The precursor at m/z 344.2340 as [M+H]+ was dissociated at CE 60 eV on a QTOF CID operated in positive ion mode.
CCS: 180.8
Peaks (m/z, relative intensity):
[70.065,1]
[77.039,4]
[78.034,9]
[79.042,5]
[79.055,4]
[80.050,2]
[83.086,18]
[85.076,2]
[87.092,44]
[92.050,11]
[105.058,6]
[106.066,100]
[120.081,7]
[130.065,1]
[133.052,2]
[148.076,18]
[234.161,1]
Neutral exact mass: 343.2260. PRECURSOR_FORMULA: C20H30N3O2+. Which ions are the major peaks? 148.076 C9H10NO+, 106.066 C7H8N+, 87.092 C4H11N2+. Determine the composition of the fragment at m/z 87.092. C4H11N2+. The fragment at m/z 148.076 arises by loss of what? C11H20N2O. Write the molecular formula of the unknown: C20H29N3O2. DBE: 8. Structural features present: amide, pyridine, piperazine. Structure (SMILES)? C1CN(C(=O)CC(C)c2cccnc2)CCN1C(=O)C1CCCCC1.
